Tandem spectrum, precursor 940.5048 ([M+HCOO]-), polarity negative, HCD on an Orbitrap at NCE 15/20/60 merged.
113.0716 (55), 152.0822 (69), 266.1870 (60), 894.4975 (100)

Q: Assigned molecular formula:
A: C47H65N11O7
Q: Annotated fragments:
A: 894.4975 C47H64N11O7-
Q: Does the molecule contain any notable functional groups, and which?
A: amide, lactam, guanidine, benzene ring, indole, pyrrolidine
Q: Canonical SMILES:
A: CC(=O)NC(Cc1ccccc1)C(=O)NC1CCCNC(=O)C(CCCN=C(N)N)NC(=O)C(Cc2c[nH]c3ccccc23)NC(=O)C(CC2CCCCC2)NC(=O)C2CCCN2C1=O
Q: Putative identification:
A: PMX-53
